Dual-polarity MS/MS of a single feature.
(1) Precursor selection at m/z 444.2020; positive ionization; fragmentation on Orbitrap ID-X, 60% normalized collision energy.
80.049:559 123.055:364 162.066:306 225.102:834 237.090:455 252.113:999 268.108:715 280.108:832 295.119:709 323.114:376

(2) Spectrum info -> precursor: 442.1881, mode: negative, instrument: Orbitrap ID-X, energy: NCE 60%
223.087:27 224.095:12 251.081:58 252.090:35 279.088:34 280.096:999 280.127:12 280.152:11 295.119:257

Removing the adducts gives 443.1947 from 444.2020 as [M+H]+, 443.1954 from 442.1881 as [M-H]-.
What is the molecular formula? C25H25N5O3
Annotate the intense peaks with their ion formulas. from the [M-H]- precursor, 295.119 C16H15N4O2-, 279.088 C15H11N4O2-
Suggested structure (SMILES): c1(-c2ccc(OC)cc2)cc2nc3c(c(=O)n2[nH]1)CCN(C(=O)Nc1ccc(C)cc1C)C3
